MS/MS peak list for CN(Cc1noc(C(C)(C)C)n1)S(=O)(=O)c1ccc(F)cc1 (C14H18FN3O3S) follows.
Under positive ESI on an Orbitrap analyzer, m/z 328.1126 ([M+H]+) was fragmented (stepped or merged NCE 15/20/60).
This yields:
(202.033 100.0) "C8H9FNO2S+"
(123.035 59.4)
(113.040 53.2)
(158.991 34.1) "C6H4FO2S+"
(328.113 9.0) "C14H19FN3O3S+"
(95.029 3.7) "C6H4F+"
(111.044 2.5)
(75.023 2.5) "C6H3+"
